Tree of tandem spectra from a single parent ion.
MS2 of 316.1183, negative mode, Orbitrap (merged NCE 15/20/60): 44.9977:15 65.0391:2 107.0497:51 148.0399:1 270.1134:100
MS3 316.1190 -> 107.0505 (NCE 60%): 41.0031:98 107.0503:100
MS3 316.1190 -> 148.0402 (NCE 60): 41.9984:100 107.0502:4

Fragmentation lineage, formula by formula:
C17H18NO5- -(C10H11NO4)-> C7H7O-
C17H18NO5- -(C9H12O3)-> C8H6NO2-
{"adduct": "[M+HCOO]-", "formula": "C16H17NO3", "smiles": "COc1cccc(CNC(=O)Cc2cccc(O)c2)c1"}
